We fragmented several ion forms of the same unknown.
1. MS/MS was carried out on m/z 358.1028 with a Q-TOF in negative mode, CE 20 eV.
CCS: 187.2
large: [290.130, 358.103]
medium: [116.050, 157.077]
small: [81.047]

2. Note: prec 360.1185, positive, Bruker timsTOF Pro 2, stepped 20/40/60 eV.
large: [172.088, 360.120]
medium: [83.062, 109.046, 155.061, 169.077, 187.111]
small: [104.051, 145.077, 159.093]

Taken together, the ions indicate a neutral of 359.1101 from 358.1028 as [M-H]-, 359.1112 from 360.1185 as [M+H]+.
State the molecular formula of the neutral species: C18H18FN3O2S. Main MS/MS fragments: from the [M+H]+ precursor, 109.046 C7H6F+; 83.062 C4H7N2+. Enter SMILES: Cc1nccn1-c1ccccc1CNS(=O)(=O)Cc1ccccc1F.
